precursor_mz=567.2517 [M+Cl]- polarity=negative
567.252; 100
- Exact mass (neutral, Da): 532.2836
- Formula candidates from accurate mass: C25H50ClFO4S2 (0.0 ppm), C22H44F3N4O3PS (-0.2 ppm), C30H32N10 (+2.2 ppm), C30H41FO7 (-2.5 ppm); 126 CHNOPSFCl formulas within 5 ppm
- Formula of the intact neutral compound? C30H41FO7
- Which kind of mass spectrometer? Orbitrap ID-X
- CE: 20% (normalized)
